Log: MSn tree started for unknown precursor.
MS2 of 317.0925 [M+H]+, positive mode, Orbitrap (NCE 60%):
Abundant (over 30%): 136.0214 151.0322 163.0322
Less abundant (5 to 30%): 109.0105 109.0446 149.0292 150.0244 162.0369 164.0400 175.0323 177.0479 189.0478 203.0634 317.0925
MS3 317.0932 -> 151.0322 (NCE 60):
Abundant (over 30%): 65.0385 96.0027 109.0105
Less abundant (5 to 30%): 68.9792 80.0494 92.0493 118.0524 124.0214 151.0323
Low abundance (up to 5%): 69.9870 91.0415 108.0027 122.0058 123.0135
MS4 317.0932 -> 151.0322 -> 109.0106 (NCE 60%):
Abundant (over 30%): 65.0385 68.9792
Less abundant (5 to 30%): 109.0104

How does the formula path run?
C14H16F3N2OS+ -(C7H9F3O)-> C7H7N2S+ -(CH2N2)-> C6H5S+
Q: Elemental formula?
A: C14H15F3N2OS
Q: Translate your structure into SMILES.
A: OC(C1CCN(c2nc3ccccc3s2)CC1)C(F)(F)F
